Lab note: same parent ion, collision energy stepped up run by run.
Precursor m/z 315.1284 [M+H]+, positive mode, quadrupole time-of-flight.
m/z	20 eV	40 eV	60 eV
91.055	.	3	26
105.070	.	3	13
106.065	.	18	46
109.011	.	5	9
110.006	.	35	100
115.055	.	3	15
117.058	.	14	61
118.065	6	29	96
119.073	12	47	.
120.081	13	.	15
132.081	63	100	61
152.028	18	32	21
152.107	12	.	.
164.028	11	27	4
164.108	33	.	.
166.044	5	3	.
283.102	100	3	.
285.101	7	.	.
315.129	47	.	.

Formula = C16H18N4OS
Smiles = s1cccc1-c1n[nH]c(CNc2ccccc2CCOC)n1
